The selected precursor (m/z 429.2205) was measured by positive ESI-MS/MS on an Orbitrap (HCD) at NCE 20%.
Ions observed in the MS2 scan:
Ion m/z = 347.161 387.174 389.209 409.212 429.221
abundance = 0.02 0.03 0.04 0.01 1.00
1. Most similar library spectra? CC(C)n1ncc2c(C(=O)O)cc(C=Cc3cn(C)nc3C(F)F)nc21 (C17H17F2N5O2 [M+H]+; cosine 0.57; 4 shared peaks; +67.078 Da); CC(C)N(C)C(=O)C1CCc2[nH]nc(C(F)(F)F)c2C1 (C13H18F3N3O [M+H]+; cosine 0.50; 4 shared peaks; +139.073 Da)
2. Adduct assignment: [M+H]+
3. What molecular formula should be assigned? C22H26F2N6O
4. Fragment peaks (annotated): 389.209 C22H25N6O+
5. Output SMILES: CC(C)n1c(N2CC3CN(C(=O)c4cn(C)nc4C(F)F)CC3C2)nc2ccccc21
